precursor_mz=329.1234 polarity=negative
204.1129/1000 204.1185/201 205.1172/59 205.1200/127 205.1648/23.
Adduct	[M-H]-
Formula	C14H17F3N4O2
Smiles	CN1CCN(CC(=O)NC(=O)NCC(F)(F)F)c2ccccc21
Instrument	Bruker timsTOF Pro 2
Collision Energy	40 eV
Ccs	176.8
